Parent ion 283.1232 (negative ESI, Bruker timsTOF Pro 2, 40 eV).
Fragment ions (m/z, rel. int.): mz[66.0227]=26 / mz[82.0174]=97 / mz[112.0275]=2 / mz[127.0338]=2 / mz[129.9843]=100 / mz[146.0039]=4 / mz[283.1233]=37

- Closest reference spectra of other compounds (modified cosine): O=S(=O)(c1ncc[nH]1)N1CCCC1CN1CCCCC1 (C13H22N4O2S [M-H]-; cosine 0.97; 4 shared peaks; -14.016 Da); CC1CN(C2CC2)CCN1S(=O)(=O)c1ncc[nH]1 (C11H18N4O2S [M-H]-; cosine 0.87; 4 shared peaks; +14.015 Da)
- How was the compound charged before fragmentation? [M-H]-
- Neutral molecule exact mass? 284.1307
- Which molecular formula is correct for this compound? C12H20N4O2S
- Which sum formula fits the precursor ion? C12H19N4O2S-
- Exercise: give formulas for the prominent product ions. 146.0039 C3H4N3O2S-, 129.9843 C3H2N2O2S-, 66.0227 C3H2N2-
- Structure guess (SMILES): O=S(=O)(c1ncc[nH]1)N1CCCC1CN1CCCC1
